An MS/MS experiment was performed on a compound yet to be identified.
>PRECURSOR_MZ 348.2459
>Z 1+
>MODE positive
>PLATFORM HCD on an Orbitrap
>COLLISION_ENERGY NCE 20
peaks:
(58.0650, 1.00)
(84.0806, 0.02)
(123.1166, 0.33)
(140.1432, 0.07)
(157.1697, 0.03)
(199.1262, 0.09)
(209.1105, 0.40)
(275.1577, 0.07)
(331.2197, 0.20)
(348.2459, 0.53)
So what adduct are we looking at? [M+H]+. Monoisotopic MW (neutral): 347.2395. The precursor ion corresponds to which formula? C20H34N3S+. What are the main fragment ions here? 331.2197 C20H31N2S+, 275.1577 C16H23N2S+, 209.1105 C11H17N2S+, 199.1262 C10H19N2S+, 157.1697 C9H21N2+, 140.1432 C9H18N+, 123.1166 C9H15+, 58.0650 C3H8N+. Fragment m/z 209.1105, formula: C11H17N2S+. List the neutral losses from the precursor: H3N (ammonia) to 331.2197. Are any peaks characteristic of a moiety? 84.0806 = tetrahydropyridinium (piperidine type). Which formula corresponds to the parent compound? C20H33N3S. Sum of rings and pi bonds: 6. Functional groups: secondary amine; aniline nitrogen; benzene ring; piperidine. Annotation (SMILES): C1C(NC(=S)Nc2ccc(CCCC)cc2)CC(C)(C)NC1(C)C.
